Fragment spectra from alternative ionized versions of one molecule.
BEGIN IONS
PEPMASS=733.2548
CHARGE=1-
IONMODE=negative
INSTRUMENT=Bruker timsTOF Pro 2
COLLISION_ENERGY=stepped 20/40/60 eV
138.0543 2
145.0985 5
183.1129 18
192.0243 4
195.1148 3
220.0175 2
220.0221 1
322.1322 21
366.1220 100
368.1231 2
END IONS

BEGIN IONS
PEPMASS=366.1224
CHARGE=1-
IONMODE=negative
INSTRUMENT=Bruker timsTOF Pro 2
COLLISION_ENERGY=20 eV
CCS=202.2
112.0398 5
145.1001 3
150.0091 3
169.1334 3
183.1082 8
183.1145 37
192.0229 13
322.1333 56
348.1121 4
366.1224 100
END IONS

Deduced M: 367.1310 from 733.2548 as [2M-H]-; 367.1297 from 366.1224 as [M-H]-.
FORMULA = C17H22ClN3O4
FRAGMENTS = from the [M-H]- precursor, 348.1121 C17H19ClN3O3-, 322.1333 C16H21ClN3O2-, 192.0229 C10H7ClNO-, 183.1145 C9H15N2O2-, 112.0398 C5H6NO2-
SMILES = CN(C)CCN(CC(=O)O)C(=O)C1CC(=O)N(c2ccccc2Cl)C1
